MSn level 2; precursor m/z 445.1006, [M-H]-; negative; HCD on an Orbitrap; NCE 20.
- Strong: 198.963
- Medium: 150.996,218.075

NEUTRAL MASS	446.1082
FORMULA	C20H22N4O4S2
PRECURSOR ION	C20H21N4O4S2-
FRAGMENTS	198.963 C6H3N2O2S2-
GROUPS	amide, methoxy, sulfonamide, benzene ring, piperidine
SMILES	COc1cccc(CNC(=O)C2CCCN(S(=O)(=O)c3cccc4nsnc34)C2)c1
